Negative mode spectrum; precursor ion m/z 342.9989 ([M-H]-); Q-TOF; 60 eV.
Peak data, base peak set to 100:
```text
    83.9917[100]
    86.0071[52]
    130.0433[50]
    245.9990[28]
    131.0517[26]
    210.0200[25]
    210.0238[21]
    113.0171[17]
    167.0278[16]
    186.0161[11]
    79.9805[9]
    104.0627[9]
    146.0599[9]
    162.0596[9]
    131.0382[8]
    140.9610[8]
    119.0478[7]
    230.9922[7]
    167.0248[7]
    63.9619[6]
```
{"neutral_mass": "344.0056", "fragments": "245.9990 C9H9ClNO3S-, 86.0071 C3H4NS-, 83.9917 C3H2NS-", "formula": "C13H13ClN2O3S2", "rdbe": "8", "groups": "sulfonamide; benzene ring; thiazole; aryl chloride", "name": "7-chloro-2-methyl-N-[(1,3-thiazol-4-yl)methyl]-2,3-dihydro-1-benzofuran-5-sulfonamide", "smiles": "CC1Cc2cc(S(=O)(=O)NCc3cscn3)cc(Cl)c2O1"}
